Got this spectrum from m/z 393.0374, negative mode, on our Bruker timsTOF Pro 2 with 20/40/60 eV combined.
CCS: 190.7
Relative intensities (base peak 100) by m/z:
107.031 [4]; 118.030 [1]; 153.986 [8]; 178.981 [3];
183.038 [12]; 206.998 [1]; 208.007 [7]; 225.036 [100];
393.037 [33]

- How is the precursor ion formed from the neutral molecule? [M-H]-
- Product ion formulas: 208.007 C9H4ClFN3-, 153.986 C7H2ClFN-
- Neutral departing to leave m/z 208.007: C8H5F2NO2
- State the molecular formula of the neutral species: C17H10ClF3N4O2
- RDB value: 13
- Substructure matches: aniline nitrogen, nitrile, benzene ring, aryl fluoride, aryl chloride
- Proposed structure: N#Cc1c(F)ccc(CNc2nnc(-c3cccc(OC(F)F)c3)o2)c1Cl
